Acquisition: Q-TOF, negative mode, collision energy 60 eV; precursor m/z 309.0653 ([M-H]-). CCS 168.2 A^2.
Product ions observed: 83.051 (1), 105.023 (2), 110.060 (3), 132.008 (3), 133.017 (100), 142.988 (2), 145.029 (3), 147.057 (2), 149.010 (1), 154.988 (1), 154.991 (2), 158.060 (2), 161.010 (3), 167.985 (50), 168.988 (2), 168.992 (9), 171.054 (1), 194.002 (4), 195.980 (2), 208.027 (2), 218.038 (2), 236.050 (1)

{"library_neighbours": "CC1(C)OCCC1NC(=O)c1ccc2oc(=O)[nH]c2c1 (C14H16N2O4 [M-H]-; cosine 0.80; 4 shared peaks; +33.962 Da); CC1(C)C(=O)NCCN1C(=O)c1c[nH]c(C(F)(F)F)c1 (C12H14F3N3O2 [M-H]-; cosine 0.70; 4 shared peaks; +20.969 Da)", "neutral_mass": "310.0720", "formula": "C14H15ClN2O4", "rdbe": "8", "smiles": "CN1C(=O)NC2c3cc(Cl)cc(O)c3OC13CCOCC23"}
